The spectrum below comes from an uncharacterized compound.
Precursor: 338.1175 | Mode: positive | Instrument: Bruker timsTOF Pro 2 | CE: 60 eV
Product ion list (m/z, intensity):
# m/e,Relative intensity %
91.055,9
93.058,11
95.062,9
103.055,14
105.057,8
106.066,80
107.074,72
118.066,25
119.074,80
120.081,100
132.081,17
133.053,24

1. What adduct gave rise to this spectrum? [M+H]+
2. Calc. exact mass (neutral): 337.1096
3. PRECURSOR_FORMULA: C15H20N3O4S+
4. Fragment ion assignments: 132.081 C9H10N+; 120.081 C8H10N+; 119.074 C8H9N+; 118.066 C8H8N+; 107.074 C7H9N+; 106.066 C7H8N+; 103.055 C8H7+; 93.058 C6H7N+
5. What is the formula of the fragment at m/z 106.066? C7H8N+
6. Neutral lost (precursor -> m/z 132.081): C6H10N2O4S
7. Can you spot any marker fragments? 91.055 = benzyl/tropylium
8. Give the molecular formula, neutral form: C15H19N3O4S
9. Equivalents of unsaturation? 8
10. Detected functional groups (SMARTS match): carboxylic acid; aniline nitrogen; sulfonamide; benzene ring; imidazole
11. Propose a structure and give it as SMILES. Cc1nc(S(=O)(=O)Nc2cccc(CCCC(=O)O)c2)cn1C
